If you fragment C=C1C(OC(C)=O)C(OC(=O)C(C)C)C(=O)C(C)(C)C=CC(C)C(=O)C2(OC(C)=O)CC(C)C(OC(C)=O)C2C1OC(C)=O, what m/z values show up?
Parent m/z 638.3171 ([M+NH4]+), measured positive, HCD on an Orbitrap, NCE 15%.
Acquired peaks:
311.1651 999
283.1702 845
501.2493 660 C28H37O8+
265.1593 589
293.1546 447
381.2074 398
343.1909 347
371.1859 330
441.2279 239 C26H33O6+
325.1806 211
329.1754 203
561.2708 203 C30H41O10+
